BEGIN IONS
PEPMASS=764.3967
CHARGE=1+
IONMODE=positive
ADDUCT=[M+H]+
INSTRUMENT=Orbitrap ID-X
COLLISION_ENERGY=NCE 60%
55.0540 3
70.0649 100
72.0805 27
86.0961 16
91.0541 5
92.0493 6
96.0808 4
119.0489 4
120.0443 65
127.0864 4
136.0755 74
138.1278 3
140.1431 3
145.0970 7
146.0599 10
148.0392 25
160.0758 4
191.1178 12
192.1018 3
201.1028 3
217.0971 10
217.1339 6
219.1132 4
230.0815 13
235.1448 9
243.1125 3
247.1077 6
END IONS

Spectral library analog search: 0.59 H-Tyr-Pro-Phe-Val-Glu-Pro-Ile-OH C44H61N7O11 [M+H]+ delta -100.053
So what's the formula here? C39H53N7O9
Substructure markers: 136.0755 = tyrosine immonium; 91.0541 = benzyl/tropylium; 86.0961 = leucine/isoleucine immonium; 72.0805 = valine immonium
To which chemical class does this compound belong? Carboxylic acids and derivatives / Amino acids, peptides, and analogues
Putative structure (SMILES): CCC(C)C1NC(=O)C2CCCN2C(=O)C(C(C)C)NC(=O)c2ccccc2NC(=O)C(Cc2ccc(O)cc2)NC(=O)C(C)NC(=O)C(C(C)O)NC1=O
